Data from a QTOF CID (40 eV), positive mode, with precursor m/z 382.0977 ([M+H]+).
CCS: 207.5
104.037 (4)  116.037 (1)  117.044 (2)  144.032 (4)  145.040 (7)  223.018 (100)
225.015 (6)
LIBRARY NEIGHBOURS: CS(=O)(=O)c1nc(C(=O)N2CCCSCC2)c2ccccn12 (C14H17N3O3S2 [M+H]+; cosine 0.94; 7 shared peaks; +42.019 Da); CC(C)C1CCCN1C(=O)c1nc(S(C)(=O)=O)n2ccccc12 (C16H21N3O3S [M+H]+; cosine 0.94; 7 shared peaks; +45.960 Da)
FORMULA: C18H15N5O3S
GROUPS: amide; sulfone; benzene ring; pyridine; imidazole; pyrazole
SMILES: [nH]1cc(-c2cccc(NC(=O)c3nc(S(C)(=O)=O)n4ccccc34)c2)cn1
